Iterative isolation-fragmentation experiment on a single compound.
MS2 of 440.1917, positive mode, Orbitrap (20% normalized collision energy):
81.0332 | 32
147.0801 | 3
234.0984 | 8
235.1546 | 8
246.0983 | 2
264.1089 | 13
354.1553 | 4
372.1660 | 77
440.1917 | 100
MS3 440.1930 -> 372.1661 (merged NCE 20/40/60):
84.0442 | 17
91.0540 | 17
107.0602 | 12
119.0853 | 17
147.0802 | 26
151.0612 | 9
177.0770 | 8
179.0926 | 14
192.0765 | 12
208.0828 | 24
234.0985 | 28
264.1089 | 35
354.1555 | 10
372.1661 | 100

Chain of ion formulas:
C22H26N5O5+ -(C4H4O)-> C18H22N5O4+
Question: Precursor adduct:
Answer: [M+H]+
Question: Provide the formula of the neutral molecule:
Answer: C22H25N5O5
Question: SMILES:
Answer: Cc1ccccc1OCC(O)Cn1c(NCc2ccco2)nc2c1c(=O)n(C)c(=O)n2C
